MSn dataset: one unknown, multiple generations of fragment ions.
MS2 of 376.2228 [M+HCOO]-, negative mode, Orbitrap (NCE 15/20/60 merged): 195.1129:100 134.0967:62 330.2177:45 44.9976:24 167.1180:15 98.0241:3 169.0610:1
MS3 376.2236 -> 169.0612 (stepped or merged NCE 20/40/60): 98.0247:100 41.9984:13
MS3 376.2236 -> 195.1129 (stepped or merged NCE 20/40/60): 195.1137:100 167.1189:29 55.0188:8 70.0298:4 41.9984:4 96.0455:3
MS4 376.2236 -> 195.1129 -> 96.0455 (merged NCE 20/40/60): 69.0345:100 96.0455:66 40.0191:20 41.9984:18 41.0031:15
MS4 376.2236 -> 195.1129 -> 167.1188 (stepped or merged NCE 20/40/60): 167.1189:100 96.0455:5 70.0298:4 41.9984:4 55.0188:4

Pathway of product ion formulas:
C20H30N3O4- -(C10H15NO2)-> C10H15N2O2- -(C5H9NO)-> C5H6NO-
C20H30N3O4- -(C10H15NO2)-> C10H15N2O2- -(CO)-> C9H15N2O-
FORMULA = C19H29N3O2
SMILES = CC(C)c1ccc(NC(=O)CCC(=O)NCCN2CCCC2)cc1
NAME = N~1~-(4-isopropylphenyl)-N~4~-[2-(1-pyrrolidinyl)ethyl]succinamide
